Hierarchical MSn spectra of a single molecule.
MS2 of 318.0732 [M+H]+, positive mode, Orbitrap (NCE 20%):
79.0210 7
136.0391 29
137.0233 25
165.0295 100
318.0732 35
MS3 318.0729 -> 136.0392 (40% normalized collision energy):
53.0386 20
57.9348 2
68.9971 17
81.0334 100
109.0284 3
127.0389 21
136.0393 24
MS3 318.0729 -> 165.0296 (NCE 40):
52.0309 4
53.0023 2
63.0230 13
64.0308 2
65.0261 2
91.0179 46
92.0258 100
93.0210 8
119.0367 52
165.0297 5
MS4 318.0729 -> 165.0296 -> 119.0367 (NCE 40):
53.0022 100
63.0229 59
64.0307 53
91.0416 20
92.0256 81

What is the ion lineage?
C14H12N3O6+ -(C7H6N2O4)-> C7H6NO2+
C14H12N3O6+ -(C7H7NO3)-> C7H5N2O3+ -(NO2)-> C7H5NO+
FORMULA: C14H11N3O6
NAME: Neuraminidase-IN-1
SMILES: O=C(NN=Cc1ccc(O)c([N+](=O)[O-])c1)c1cc(O)cc(O)c1
